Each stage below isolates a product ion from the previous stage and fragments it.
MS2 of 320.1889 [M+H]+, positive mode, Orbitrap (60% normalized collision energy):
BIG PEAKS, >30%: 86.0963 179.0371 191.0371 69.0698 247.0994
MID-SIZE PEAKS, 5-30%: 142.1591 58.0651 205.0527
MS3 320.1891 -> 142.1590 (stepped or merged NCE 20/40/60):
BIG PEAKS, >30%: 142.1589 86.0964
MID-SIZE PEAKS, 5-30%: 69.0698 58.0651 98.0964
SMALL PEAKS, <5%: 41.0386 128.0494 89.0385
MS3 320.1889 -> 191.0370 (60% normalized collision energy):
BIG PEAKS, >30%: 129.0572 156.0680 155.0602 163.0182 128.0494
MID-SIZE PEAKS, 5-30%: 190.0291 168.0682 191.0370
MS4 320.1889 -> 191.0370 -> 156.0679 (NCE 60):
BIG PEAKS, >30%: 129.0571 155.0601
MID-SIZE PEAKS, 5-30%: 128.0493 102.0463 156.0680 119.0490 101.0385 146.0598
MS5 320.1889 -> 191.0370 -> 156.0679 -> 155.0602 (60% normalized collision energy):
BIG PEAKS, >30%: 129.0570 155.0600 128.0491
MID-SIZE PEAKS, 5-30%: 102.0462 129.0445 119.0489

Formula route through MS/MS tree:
C18H27ClN3+ -(C9H7ClN2)-> C9H20N+
C18H27ClN3+ -(C8H19N)-> C10H8ClN2+ -(Cl)-> C10H8N2+ -(H)-> C10H7N2+
1. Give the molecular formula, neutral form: C18H26ClN3
2. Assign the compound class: Aminoquinolines and derivatives
3. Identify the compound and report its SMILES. CCN(CC)CCCC(C)Nc1ccnc2cc(Cl)ccc12
4. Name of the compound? Chloroquine
